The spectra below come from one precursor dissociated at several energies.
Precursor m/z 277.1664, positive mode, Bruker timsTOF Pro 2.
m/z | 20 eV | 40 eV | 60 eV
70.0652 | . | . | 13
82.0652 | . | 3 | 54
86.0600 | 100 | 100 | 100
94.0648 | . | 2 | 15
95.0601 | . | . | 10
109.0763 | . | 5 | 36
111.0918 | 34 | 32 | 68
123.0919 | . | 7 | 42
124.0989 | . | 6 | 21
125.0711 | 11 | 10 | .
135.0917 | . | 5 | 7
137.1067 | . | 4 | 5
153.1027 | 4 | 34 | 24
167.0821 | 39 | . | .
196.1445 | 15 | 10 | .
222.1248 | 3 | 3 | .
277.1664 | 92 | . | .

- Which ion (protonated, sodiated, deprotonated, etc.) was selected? [M+H]+
- Fragment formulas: 196.1445 C10H18N3O+; 167.0821 C8H11N2O2+; 153.1027 C8H13N2O+; 125.0711 C6H9N2O+; 124.0989 C7H12N2+; 123.0919 C7H11N2+; 111.0918 C6H11N2+; 109.0763 C6H9N2+
- Molecular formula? C14H20N4O2
- Identify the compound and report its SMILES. C(#C)CNC(=O)N1CCOCC1c1c(C)nn(C)c1C
